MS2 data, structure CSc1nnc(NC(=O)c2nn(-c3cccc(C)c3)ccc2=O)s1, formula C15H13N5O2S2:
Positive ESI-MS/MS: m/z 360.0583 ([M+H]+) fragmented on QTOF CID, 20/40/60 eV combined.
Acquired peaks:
strong (>30%): 360.0593 [C15H14N5O2S2+] 185.0723 [C11H9N2O+] 142.0535 [C9H6N2+] 213.0669 [C12H9N2O2+]
medium (5-30%): 130.0658
weak (<5%): 115.0421 155.0613 [C10H7N2+] 103.0548 156.0683 [C10H8N2+] 91.0549 [C7H7+] 117.0578 231.0771 157.0765 [C10H9N2+] 128.0520
Ion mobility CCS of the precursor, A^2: 184.8
